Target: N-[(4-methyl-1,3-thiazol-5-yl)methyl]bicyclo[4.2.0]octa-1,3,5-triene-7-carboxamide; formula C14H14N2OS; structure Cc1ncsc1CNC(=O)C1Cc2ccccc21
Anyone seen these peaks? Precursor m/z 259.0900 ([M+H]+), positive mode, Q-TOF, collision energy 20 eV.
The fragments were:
100.0221 (8, C4H6NS+), 112.0221 (18, C5H6NS+), 113.0298 (49, C5H7NS+), 119.0731 (12, C8H9N+), 130.0656 (6, C9H8N+), 147.0683 (100, C9H9NO+), 214.0696 (5), 259.0903 (72, C14H15N2OS+)
Ion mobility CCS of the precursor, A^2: 164.1
